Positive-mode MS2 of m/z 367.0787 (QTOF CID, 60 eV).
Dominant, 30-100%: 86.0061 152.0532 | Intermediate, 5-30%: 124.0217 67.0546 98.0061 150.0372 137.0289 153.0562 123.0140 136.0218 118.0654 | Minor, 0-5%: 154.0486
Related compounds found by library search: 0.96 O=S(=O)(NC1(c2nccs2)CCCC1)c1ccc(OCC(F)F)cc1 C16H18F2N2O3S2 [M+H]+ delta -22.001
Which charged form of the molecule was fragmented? [M+H]+
Give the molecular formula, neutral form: C16H18N2O4S2
Annotate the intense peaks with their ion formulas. 152.0532 C8H10NS+, 124.0217 C6H6NS+, 98.0061 C4H4NS+, 86.0061 C3H4NS+, 67.0546 C5H7+
What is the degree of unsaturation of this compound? 9
Proposed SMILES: c1(C2(NS(=O)(=O)c3ccc4c(c3)OCCO4)CCCC2)nccs1
Identify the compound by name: N-[1-(1,3-thiazol-2-yl)cyclopentyl]-2,3-dihydro-1,4-benzodioxine-6-sulfonamide
